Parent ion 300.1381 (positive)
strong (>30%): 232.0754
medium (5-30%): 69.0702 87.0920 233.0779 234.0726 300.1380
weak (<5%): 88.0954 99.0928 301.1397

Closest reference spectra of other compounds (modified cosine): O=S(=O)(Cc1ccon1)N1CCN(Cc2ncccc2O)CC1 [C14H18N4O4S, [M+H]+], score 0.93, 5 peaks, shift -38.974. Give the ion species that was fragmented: [M+H]+. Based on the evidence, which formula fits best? C13H21N3O3S. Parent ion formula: C13H22N3O3S+. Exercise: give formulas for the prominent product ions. 232.0754 C8H14N3O3S+; 87.0920 C4H11N2+; 69.0702 C5H9+. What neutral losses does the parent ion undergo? C5H8 (isoprene (C5H8)) to 232.0754. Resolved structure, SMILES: CC(C)=CCN1CCN(S(=O)(=O)Cc2ccon2)CC1. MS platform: Bruker timsTOF Pro 2. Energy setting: 20 eV. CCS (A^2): 164.1.
